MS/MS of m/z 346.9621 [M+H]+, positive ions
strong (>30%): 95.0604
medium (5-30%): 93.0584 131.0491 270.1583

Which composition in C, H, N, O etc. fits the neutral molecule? C12H12BrClN2OS
Annotated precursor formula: C12H13BrClN2OS+
Write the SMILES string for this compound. c1(Cl)ccc(Br)cc1CS(=O)Cc1ccnn1C
MS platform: Bruker timsTOF Pro 2
Collision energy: 40 eV
CCS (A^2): 190.6
